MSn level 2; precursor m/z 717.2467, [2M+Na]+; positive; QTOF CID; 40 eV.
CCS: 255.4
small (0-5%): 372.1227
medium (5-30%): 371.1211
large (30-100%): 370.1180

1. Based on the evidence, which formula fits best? C17H18FN3O4
